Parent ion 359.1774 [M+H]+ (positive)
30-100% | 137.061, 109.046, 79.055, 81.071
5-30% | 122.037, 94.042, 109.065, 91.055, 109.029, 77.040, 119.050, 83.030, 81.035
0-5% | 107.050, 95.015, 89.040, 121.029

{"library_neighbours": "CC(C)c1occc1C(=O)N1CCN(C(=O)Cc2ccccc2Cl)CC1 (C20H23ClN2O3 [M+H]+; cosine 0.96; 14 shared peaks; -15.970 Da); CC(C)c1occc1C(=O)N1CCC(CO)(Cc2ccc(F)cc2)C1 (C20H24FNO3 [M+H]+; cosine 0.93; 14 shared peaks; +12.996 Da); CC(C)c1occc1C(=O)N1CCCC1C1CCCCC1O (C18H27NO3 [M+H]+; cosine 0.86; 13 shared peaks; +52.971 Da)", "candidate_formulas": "C14H31ClN2O4S (+2.3 ppm), C20H23FN2O3 (+2.4 ppm), C12H28ClFN6OS (-4.6 ppm); 66 CHNOPSFCl formulas within 10 ppm", "formula": "C20H23FN2O3", "fragments": "109.046 C7H6F+, 81.071 C6H9+", "rdbe": "10", "smiles": "CC(C)c1occc1C(=O)N1CCN(C(=O)Cc2ccccc2F)CC1", "instrument": "Bruker timsTOF Pro 2", "collision_energy": "60 eV", "ccs": "185.2"}
